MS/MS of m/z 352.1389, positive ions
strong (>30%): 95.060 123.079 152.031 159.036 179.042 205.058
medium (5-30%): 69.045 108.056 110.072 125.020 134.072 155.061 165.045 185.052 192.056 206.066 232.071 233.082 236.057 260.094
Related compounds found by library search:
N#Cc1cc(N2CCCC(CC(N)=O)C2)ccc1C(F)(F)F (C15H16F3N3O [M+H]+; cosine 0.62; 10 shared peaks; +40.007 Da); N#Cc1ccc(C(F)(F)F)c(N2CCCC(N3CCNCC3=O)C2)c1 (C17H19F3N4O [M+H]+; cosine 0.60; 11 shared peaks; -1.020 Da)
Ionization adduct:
[M+H]+
What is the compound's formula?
C16H16F3N5O
Precursor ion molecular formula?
C16H17F3N5O+
Can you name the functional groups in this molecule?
methoxy, aniline nitrogen, nitrile, benzene ring, trifluoromethyl
Give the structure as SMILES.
COCc1nc2n(n1)CC(Nc1cc(C#N)ccc1C(F)(F)F)CC2
Which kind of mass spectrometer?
Bruker timsTOF Pro 2
CE:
60 eV
Collision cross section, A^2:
180.6
